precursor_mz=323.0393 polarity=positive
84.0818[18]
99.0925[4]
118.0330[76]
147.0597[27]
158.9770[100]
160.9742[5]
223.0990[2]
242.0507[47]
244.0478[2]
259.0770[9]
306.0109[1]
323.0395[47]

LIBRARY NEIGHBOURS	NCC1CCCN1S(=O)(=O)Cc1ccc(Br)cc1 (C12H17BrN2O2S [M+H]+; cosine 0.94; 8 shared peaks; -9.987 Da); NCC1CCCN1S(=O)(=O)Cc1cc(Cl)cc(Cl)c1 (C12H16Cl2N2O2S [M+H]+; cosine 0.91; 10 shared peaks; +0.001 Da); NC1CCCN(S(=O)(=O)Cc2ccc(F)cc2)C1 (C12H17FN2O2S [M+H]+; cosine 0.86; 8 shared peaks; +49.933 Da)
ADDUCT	[M+H]+
NEUTRAL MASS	322.0310
FORMULA	C12H16Cl2N2O2S
FRAGMENTS	158.9770 C7H5Cl2+; 147.0597 C5H11N2OS+; 118.0330 C4H8NOS+; 99.0925 C5H11N2+; 84.0818 C5H10N+
GROUPS	primary amine, sulfonamide, benzene ring, pyrrolidine, aryl chloride
SMILES	c1cc(Cl)c(Cl)cc1CS(=O)(=O)N1CCCC1CN
INSTRUMENT	Bruker timsTOF Pro 2
COLLISION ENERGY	20 eV
CCS	167.2
